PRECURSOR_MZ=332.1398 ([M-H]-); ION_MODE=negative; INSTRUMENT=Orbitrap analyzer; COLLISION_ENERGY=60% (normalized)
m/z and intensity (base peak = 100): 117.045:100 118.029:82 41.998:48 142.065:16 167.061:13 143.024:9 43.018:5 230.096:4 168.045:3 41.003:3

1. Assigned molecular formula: C20H19N3O2
2. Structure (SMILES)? CCOc1ccccc1C=NNC(=O)c1cc2ccccc2nc1C
